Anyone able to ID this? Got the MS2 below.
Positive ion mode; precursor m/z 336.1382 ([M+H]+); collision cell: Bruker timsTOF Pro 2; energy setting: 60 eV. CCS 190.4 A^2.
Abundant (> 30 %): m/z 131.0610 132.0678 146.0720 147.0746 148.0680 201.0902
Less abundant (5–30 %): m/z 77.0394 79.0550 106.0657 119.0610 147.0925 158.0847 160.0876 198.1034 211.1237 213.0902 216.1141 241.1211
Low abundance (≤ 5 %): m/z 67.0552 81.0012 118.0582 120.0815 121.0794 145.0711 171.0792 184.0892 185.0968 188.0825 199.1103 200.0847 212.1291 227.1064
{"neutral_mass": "335.1304", "precursor_ion": "C16H22N3O3S+", "formula": "C16H21N3O3S", "rdbe": "8", "smiles": "c1(N(C)C)ccc(-c2noc(CC3(CS(C)(=O)=O)CC3)n2)cc1", "name": "4-(5-{[1-(methanesulfonylmethyl)cyclopropyl]methyl}-1,2,4-oxadiazol-3-yl)-N,N-dimethylaniline"}
